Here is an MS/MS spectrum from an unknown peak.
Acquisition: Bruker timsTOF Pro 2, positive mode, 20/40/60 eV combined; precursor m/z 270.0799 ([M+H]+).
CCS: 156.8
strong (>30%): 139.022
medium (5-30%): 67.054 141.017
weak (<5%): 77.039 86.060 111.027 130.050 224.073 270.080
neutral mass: 269.0722
precursor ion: C12H16NO4S+
fragments: 141.017 C6H5O4+; 139.022 C7H7OS+
formula: C12H15NO4S
rdbe: 6
groups: carboxylic acid, amide, morpholine, thiophene
smiles: Cc1cc(C(=O)N2CCOC(C(=O)O)C2)sc1C
